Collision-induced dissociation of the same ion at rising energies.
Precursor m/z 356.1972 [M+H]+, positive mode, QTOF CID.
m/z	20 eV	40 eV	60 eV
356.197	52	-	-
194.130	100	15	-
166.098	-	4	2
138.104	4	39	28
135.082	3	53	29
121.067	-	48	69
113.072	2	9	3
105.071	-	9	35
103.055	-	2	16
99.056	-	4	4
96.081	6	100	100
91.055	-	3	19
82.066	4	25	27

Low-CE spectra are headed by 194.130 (C10H16N3O+); high-CE spectra are headed by 96.081 (C6H10N+).
Molecular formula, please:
C20H25N3O3
Structure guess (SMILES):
CCc1nnc(C23CCC2CCN3C(=O)CCc2cccc(OC)c2)o1
